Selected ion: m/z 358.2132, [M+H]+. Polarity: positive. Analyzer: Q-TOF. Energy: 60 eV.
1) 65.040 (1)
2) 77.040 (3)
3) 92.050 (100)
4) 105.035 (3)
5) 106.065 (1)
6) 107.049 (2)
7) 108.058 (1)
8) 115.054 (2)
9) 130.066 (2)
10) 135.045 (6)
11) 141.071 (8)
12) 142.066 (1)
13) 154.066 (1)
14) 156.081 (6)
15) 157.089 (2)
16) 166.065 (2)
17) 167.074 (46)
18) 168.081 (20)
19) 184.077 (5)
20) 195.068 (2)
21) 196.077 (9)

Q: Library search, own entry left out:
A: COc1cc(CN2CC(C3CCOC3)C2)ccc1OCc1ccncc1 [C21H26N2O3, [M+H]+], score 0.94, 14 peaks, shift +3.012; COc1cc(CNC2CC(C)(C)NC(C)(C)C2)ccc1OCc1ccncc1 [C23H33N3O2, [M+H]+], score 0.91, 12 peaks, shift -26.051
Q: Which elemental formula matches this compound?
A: C20H27N3O3
Q: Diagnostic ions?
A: 107.049 = hydroxybenzyl; 77.040 = phenyl
Q: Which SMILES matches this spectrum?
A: O(C)c1cc(CNCC2CN(C)CCO2)ccc1OCc1ccncc1
